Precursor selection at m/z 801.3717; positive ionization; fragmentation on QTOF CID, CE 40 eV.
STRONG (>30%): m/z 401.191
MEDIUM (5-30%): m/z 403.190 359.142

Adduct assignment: [2M+H]+
Formula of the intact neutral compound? C22H28N2O3S
Assign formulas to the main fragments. 359.142 C19H23N2O3S+
Best-matching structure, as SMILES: CC(C)c1cccc(C(C)C)c1NC(=O)c1ccc(N2CCCS2(=O)=O)cc1
